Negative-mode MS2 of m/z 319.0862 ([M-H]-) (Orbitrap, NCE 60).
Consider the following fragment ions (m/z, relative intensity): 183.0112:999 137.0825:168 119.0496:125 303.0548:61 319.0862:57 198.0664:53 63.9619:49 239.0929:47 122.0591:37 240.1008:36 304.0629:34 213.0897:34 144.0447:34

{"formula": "C14H16N4O3S", "smiles": "CN(C)c1ncc(NS(=O)(=O)c2ccc3c(c2)CCO3)cn1"}
